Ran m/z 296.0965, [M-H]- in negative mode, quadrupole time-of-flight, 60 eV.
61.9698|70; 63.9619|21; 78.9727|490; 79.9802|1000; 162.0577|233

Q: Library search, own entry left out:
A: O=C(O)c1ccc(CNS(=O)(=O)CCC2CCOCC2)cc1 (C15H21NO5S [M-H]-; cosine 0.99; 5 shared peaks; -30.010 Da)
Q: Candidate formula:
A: C14H19NO4S
Q: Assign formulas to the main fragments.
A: 79.9802 H2NO2S-; 78.9727 HNO2S-; 61.9698 NOS-
Q: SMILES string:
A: CC(C)C1(S(=O)(=O)NCc2cccc(C(=O)O)c2)CC1
